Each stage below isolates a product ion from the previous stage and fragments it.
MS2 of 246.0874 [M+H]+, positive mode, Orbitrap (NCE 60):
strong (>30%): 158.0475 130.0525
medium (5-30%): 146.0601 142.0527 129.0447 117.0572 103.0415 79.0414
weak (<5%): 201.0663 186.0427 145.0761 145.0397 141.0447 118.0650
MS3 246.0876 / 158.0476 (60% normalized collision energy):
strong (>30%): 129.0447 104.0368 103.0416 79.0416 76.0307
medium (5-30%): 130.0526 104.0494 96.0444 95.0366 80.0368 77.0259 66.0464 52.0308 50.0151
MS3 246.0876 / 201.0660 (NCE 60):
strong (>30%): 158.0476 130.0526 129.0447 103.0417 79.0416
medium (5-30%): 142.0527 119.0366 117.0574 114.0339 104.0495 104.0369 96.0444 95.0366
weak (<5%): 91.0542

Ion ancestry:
C12H12N3O3+, minus C3H6NO2 gives C9H6N2O+
C12H12N3O3+, minus CH3NO gives C11H9N2O2+
Question: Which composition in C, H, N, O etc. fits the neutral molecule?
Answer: C12H11N3O3
Question: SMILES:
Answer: COc1cc(C(N)=O)nc(-c2ccccn2)c1O
Question: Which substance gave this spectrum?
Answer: Dipyrimicin B
